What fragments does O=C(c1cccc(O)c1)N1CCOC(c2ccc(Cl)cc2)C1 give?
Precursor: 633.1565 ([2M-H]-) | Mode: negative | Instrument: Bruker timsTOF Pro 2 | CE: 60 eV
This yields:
93.0348 2
137.0243 12
153.0112 6
162.0561 4
316.0757 100
Collision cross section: 243.1
